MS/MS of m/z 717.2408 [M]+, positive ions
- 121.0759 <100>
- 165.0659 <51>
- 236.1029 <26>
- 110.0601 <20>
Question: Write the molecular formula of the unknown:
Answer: C35H35F2N8O5S+
Question: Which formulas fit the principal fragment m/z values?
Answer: 236.1029 C11H14N3O3+; 165.0659 C8H9N2O2+; 121.0759 C7H9N2+; 110.0601 C6H8NO+
Question: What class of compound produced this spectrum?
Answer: Carboxylic acids and derivatives / Amino acids, peptides, and analogues
Question: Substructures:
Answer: ester; alcohol; secondary amine; nitrile; carbamate; benzene ring; pyridine
Question: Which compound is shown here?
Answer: Isavuconazonium
Question: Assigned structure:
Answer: CNCC(=O)OCc1cccnc1N(C)C(=O)OC(C)[n+]1cnn(CC(O)(c2cc(F)ccc2F)C(C)c2nc(-c3ccc(C#N)cc3)cs2)c1
Question: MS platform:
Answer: Orbitrap ID-X
Question: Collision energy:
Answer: NCE 20/30/60 merged
